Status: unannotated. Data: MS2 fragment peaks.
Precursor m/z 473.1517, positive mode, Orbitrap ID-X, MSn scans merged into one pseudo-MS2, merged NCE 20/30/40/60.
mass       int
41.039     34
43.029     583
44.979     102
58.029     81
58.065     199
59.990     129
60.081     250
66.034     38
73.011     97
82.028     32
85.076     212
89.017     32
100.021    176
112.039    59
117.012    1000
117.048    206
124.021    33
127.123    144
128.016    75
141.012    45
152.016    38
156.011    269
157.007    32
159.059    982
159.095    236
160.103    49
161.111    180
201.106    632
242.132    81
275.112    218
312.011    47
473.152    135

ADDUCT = [M+H]+
FORMULA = C19H28N4O6S2
GROUPS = carboxylic acid, ester, amide, lactam, thioether
SMILES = CC(=O)OCC1=C(C(=O)O)N2C(=O)C(NC(=O)CSC(=NC(C)C)NC(C)C)C2SC1
NAME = Cefathiamidine
